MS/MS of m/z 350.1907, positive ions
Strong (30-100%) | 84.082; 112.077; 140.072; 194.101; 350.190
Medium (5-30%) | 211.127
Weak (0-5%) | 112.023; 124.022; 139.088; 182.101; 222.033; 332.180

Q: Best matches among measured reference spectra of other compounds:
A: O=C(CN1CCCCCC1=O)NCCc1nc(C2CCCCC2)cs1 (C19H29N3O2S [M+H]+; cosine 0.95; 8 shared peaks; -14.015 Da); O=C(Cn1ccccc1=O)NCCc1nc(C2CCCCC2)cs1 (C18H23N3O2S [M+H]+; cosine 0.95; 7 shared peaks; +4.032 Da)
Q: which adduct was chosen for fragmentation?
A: [M+H]+
Q: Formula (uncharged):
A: C18H27N3O2S
Q: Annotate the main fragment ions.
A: 211.127 C11H19N2S+, 194.101 C11H16NS+, 182.101 C10H16NS+, 140.072 C7H10NO2+, 139.088 C7H11N2O+, 112.077 C6H10NO+, 84.082 C5H10N+
Q: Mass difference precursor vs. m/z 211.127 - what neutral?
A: C7H9NO2
Q: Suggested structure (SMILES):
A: O=C(CN1CCCCC1=O)NCCc1nc(C2CCCCC2)cs1
Q: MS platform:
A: Bruker timsTOF Pro 2
Q: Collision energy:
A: 20/40/60 eV combined
Q: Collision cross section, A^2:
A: 182.3
